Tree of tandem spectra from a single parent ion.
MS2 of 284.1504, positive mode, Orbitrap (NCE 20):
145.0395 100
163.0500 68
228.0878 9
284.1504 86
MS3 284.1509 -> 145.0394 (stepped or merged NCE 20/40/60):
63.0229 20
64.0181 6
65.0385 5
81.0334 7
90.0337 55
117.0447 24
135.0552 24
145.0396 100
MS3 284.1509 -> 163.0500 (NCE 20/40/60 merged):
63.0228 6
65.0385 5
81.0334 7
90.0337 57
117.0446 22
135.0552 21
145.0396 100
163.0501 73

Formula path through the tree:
C15H18N5O+ -(C7H13N3)-> C8H5N2O+
- Adduct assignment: [M+H]+
- Elemental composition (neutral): C15H17N5O
- Assigned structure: CC(C)Cn1cc(NC(=O)c2ncn3ccccc23)cn1
